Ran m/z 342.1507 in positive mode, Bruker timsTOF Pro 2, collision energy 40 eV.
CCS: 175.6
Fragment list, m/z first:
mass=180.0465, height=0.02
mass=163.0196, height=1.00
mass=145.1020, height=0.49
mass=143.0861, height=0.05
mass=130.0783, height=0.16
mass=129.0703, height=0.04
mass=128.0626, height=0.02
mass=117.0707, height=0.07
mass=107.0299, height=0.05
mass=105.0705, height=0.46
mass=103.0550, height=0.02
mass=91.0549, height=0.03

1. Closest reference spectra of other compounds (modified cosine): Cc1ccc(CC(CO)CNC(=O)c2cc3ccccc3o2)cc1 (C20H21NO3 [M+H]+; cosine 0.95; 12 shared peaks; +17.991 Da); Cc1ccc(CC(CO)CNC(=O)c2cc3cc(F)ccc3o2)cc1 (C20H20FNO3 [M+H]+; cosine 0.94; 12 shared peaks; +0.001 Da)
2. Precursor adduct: [M+H]+
3. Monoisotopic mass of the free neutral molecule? 341.1427
4. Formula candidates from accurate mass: C12H22ClF2N5O2 (+1.2 ppm), C20H20FNO3 (+2.1 ppm), C14H22F3NO5 (-4.6 ppm), C14H25ClFNO5 (+8.5 ppm); 51 CHNOPSFCl formulas within 10 ppm
5. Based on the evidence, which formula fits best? C20H20FNO3
6. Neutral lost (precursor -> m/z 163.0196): C11H17NO
7. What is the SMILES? O=C(NCC(CO)Cc1ccc(C)cc1)c1cc2cccc(F)c2o1
